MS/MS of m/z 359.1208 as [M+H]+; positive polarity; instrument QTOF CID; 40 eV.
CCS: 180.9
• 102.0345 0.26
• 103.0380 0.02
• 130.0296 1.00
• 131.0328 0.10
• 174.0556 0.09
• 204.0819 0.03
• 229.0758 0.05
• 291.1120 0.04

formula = C19H16F2N2O3
rdbe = 12
smiles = N#Cc1cccc(C(=O)N2CCOC(c3cccc(OC(F)F)c3)C2)c1
